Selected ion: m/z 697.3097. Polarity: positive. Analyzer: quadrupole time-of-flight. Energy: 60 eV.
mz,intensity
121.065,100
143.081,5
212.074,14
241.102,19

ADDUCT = [2M+H]+
NEUTRAL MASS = 348.1508
FORMULA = C18H24N2O3S
FRAGMENTS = 212.074 C10H14NO2S+, 143.081 C6H11N2O2+, 121.065 C8H9O+
RDBE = 8
NAME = 1-[(4-methoxyphenyl)methyl]-5-oxo-N-(thian-4-yl)pyrrolidine-3-carboxamide
SMILES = COc1ccc(CN2CC(C(=O)NC3CCSCC3)CC2=O)cc1
